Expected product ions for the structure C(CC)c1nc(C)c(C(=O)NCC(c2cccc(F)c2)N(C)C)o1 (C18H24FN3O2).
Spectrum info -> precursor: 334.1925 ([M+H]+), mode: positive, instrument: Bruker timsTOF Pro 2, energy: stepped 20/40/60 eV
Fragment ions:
mz 96.0809 intens 63 "C6H10N+"
mz 124.0760 intens 95 "C7H10NO+"
mz 152.0710 intens 77 "C8H10NO2+"
mz 289.1354 intens 100 "C16H18FN2O2+"
mz 334.1934 intens 13 "C18H25FN3O2+"
Collision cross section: 187.2
